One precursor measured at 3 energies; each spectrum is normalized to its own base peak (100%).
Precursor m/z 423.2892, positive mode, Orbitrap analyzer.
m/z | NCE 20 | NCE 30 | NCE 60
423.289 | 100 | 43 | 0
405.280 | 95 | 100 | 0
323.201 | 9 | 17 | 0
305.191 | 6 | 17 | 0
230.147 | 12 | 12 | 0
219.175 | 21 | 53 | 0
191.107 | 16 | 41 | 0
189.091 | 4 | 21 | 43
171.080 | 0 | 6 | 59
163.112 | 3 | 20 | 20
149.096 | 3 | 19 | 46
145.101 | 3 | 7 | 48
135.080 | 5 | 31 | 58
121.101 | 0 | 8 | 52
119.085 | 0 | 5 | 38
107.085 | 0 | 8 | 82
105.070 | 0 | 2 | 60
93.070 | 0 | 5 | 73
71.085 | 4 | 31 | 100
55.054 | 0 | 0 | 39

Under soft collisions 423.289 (C28H39O3+) leads; under hard collisions 71.085 (C5H11+) leads.
ADDUCT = [M+H-2H2O]+
FRAGMENTS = 405.280 C28H37O2+; 323.201 C22H27O2+; 305.191 C22H25O+; 219.175 C15H23O+; 191.107 C12H15O2+; 189.091 C12H13O2+; 171.080 C12H11O+; 163.112 C11H15O+
FORMULA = C28H42O5
SMILES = CC(C)C(C)C(O)C1CC23CC(=O)C4(O)C(=C2CCC3C1C)C=CC1(O)CC(O)CCC14C
NAME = 3,5,9,23-Tetrahydroxy-18,22-cycloergosta-6,8(14)-dien-11-one
